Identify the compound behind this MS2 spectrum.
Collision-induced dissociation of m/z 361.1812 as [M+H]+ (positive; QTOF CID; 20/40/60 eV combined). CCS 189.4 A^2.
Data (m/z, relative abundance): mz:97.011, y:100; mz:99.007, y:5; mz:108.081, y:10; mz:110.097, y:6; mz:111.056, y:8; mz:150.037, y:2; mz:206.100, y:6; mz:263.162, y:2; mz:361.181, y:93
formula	C17H24N6OS
groups	amide, primary amine, secondary amine, piperidine, thiophene
smiles	C1(N(Cc2ccsc2)C(=O)c2cn(CCN)nn2)CC12CCNCC2
